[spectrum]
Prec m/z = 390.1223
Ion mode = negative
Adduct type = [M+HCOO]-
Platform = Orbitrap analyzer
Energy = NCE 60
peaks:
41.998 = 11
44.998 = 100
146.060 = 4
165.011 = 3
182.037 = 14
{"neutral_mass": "345.1244", "formula": "C18H20ClN3O2", "diagnostic_ions": "41.998 = cyanate", "smiles": "Cn1nc2c(cc1=O)CC(NC(=O)CCc1cccc(Cl)c1)CC2"}
